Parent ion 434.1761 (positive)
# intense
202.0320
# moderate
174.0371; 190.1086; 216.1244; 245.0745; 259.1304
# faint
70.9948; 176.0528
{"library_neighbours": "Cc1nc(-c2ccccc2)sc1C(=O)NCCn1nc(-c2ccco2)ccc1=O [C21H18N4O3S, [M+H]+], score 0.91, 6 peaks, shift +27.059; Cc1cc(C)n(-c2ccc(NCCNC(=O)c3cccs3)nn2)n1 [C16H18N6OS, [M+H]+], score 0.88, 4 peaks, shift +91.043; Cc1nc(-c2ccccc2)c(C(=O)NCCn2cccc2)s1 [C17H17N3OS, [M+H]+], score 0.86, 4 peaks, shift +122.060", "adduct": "[M+H]+", "formula": "C22H23N7OS", "rdbe": "15", "groups": "amide; benzene ring; pyrazole; thiazole; pyrimidine", "smiles": "Cc1cc(C)n(-c2cc(NCCNC(=O)c3sc(-c4ccccc4)nc3C)ncn2)n1", "instrument": "Orbitrap ID-X", "collision_energy": "NCE 45"}
